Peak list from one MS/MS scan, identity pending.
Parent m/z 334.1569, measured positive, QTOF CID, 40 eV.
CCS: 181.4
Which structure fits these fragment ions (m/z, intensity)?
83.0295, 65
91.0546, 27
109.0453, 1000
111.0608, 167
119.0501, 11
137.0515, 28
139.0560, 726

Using [M+H]+, the arithmetic 334.1569 - 1.0073 gives 333.1496 Da for M.
49 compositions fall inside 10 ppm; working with C17H20FN3O3 (+2.3 ppm; RDBE 9).
Diagnostic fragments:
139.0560 C8H8FO+, loss of C9H13N3O2
111.0608 C7H8F+, loss of C10H13N3O3
109.0453 C7H6F+, loss of C10H15N3O3; fluorobenzyl
83.0295 C5H4F+, loss of C12H17N3O3
Structural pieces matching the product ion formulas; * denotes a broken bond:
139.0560 *Cc1cc(F)ccc1OC
111.0608 *Cc1cc(F)ccc1*
109.0453 *Cc1cc(F)ccc1*
Taken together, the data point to COc1ccc(F)cc1CN1CCN(C(=O)c2cc(C)no2)CC1 (C17H20FN3O3).
